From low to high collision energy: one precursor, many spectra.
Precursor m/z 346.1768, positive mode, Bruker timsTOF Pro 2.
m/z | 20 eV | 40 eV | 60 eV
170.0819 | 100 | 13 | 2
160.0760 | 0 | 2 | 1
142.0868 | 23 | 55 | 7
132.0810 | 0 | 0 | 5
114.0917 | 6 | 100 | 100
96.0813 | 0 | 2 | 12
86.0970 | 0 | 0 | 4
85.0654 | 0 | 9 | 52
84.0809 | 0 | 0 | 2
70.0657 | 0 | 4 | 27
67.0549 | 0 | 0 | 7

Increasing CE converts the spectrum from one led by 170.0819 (C8H12NO3+) to one led by 114.0917 (C6H12NO+).
{"adduct": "[M+H]+", "fragments": "170.0819 C8H12NO3+; 142.0868 C7H12NO2+; 114.0917 C6H12NO+; 96.0813 C6H10N+; 85.0654 C5H9O+; 70.0657 C4H8N+", "formula": "C18H23N3O4", "smiles": "O=C(CN1CCCCC(O)C1=O)NCCN1C(=O)Cc2ccccc21"}
